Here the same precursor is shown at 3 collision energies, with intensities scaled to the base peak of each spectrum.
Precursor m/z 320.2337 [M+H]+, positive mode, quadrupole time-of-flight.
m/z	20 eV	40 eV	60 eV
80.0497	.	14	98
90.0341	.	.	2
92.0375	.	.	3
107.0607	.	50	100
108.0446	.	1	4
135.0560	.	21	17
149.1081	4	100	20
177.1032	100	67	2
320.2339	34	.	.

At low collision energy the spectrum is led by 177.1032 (C10H13N2O+); at high energy, 107.0607 (C6H7N2+) takes over.
{"fragments": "177.1032 C10H13N2O+, 149.1081 C9H13N2+, 135.0560 C7H7N2O+, 107.0607 C6H7N2+, 80.0497 C5H6N+", "formula": "C18H29N3O2", "smiles": "CCCn1ncc(C(=O)NCC2CCCC(C)(C)O2)c1C1CC1"}
